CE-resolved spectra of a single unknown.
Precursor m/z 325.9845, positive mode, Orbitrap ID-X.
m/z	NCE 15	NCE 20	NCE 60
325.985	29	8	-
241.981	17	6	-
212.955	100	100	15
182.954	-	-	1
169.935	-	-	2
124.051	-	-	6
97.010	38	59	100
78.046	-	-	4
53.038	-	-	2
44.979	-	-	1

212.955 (C8H6BrO2+) is most intense at low collision energy but is overtaken by 97.010 (C5H5S+) at high collision energy.
Question: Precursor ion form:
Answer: [M+H]+
Question: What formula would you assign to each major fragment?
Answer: 241.981 C9H9BrNO2+, 212.955 C8H6BrO2+, 97.010 C5H5S+
Question: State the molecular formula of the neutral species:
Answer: C13H12BrNO2S
Question: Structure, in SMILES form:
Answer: COc1ccc(Br)c(C(=O)NCc2ccsc2)c1
